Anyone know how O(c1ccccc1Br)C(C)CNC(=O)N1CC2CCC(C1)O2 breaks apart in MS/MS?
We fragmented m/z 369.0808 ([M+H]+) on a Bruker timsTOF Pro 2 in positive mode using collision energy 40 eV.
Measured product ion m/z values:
140.071 (100) <C7H10NO2+>; 197.129 (32) <C10H17N2O2+>; 114.092 (27) <C6H12NO+>; 82.030 (27) <C4H4NO+>; 96.082 (13) <C6H10N+>; 98.061 (4) <C5H8NO+>; 79.055 (3) <C6H7+>; 97.066 (3) <C6H9O+>
